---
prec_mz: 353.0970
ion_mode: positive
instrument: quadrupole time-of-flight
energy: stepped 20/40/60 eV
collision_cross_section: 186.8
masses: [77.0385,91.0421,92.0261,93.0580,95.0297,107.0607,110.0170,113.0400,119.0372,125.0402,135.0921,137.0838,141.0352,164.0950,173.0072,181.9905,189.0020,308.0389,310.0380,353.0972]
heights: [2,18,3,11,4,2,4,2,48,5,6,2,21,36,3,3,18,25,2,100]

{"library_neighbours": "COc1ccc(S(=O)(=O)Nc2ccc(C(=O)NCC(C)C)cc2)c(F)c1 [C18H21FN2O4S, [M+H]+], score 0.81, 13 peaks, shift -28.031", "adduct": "[M+H]+", "formula": "C16H17FN2O4S", "fragments": "308.0389 C14H11FNO4S+, 189.0020 C7H6FO3S+, 135.0921 C8H11N2+, 125.0402 C7H6FO+, 91.0421 C6H5N+", "neutral_losses": "C2H7N (dimethylamine or ethylamine) to 308.0389", "smiles": "CCNC(=O)c1ccc(NS(=O)(=O)c2ccc(OC)cc2F)cc1"}
